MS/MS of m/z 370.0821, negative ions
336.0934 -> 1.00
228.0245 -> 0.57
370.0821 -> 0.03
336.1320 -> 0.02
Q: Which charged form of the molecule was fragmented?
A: [M-H]-
Q: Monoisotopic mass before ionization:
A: 371.0891
Q: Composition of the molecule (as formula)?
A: C14H15F6N3S
Q: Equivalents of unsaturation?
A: 6
Q: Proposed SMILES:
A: FC(F)(F)c1cc(NC(=S)NCC2CCCN2)cc(C(F)(F)F)c1
Q: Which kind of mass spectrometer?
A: Orbitrap ID-X
Q: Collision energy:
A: NCE 30
